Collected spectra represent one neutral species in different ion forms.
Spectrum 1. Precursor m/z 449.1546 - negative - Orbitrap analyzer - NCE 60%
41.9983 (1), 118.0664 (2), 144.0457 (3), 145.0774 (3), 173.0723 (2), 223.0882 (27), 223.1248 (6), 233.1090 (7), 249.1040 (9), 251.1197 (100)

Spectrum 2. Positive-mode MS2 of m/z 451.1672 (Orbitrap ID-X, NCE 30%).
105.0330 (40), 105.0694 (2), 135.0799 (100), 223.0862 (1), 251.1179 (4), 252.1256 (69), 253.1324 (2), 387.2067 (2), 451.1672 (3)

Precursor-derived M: 450.1619 from 449.1546 as [M-H]-, 450.1599 from 451.1672 as [M+H]+.
Formula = C25H26N2O4S
Fragments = from the [M-H]- precursor, 251.1197 C16H15N2O-, 249.1040 C16H13N2O-, 233.1090 C16H13N2-, 223.1248 C15H15N2-, 223.0882 C14H11N2O-
Smiles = COc1ccc(CCS(=O)(=O)Nc2ccc3c(c2)N(C(=O)c2ccccc2)CCC3)cc1
